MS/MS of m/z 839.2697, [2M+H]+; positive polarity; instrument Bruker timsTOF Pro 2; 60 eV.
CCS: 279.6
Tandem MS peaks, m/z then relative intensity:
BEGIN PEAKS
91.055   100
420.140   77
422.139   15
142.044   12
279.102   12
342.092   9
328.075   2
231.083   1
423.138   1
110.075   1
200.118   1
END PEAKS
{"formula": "C23H21N3O3S", "smiles": "Cc1c(O)ccc2c(CSc3nnc(C4CC4)n3Cc3ccccc3)cc(=O)oc12"}
